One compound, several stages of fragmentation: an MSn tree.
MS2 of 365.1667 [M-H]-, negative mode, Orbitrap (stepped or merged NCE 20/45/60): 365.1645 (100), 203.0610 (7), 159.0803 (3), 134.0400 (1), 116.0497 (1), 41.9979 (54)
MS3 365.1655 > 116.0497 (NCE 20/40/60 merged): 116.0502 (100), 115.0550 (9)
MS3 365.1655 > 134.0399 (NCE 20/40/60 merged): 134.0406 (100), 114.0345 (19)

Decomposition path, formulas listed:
C22H22FN2O2- -(C14H16FNO2)-> C8H6N-
{"formula": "C22H23FN2O2", "smiles": "c1cccc(C2(C(=O)NCCc3c[nH]c4ccc(F)cc34)CCOCC2)c1"}
